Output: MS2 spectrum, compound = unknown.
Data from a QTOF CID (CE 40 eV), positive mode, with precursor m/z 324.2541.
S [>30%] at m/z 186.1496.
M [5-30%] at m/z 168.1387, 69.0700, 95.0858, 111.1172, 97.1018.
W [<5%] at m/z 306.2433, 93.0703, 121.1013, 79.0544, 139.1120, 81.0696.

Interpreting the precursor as [M+H]+ gives M = 324.2541 - 1.0073, i.e. 323.2468 Da.
At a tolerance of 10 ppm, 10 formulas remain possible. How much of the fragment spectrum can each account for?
C19H33NO3 +2.4 ppm, 100%
C17H30FN5 -5.3 ppm, 31%
C13H34N5O2P +5.6 ppm, 73%
C12H30FN7O2 +7.2 ppm, 73%
Taking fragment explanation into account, C19H33NO3 ranks highest (+2.4 ppm; RDBE 4).
Assigned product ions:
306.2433 C19H32NO2+, loss of water (H2O)
186.1496 C10H20NO2+, loss of C9H14O
168.1387 C10H18NO+, loss of C9H16O2
121.1013 C9H13+, loss of C10H21NO3
111.1172 C8H15+, loss of C11H19NO3
97.1018 C7H13+, loss of C12H21NO3
95.0858 C7H11+, loss of C12H23NO3
93.0703 C7H9+, loss of C12H25NO3
69.0700 C5H9+, loss of C14H25NO3
The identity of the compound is CC1CCCCC1CC(=O)N1CC2(CCOCC2)CCC1CO, formula C19H33NO3.
